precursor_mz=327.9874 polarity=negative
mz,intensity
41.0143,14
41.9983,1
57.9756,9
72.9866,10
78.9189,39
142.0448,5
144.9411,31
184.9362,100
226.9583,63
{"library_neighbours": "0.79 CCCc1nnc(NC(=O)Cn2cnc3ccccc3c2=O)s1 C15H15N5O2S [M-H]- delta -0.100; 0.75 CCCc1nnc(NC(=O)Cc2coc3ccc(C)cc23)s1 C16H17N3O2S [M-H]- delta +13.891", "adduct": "[M-H]-", "neutral_mass": "328.9946", "formula": "C10H12BrN5OS", "precursor_ion": "C10H11BrN5OS-", "fragments": "184.9362 C5H2BrN2O-; 144.9411 C3H2BrN2-; 78.9189 Br-", "diagnostic_ions": "78.9189 = bromide", "groups": "amide; pyrazole; aryl bromide", "smiles": "CC(C)c1nnc(NC(=O)Cn2cc(Br)cn2)s1", "instrument": "Orbitrap ID-X", "collision_energy": "60% (normalized)"}
